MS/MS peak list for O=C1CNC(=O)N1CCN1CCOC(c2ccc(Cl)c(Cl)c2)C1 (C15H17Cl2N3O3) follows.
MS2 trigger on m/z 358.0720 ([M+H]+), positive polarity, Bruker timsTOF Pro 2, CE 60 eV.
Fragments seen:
70.0288 7 C3H4NO+
99.0556 100 C4H7N2O+
101.0390 3 C8H5+
102.0460 5 C8H6+
127.0505 31 C5H7N2O2+
130.0656 7
137.0157 3 C8H6Cl+
158.9771 3 C7H5Cl2+
164.0265 43 C9H7ClN+
165.0333 22
197.9890 3 C9H6Cl2N+
200.0032 11 C9H8Cl2N+
CCS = 186.4
